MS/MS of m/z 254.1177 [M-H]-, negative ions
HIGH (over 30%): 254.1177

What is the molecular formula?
C16H17NO2
What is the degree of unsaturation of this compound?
9
Instrument:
Orbitrap ID-X
Energy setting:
20% (normalized)
